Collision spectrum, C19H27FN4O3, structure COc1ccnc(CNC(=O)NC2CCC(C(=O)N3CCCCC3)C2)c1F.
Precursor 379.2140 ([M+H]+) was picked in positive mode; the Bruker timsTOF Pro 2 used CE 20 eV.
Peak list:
mz 157.078 abund 100
mz 180.140 abund 3
mz 183.057 abund 8
mz 197.165 abund 39
mz 223.145 abund 97
mz 379.214 abund 15
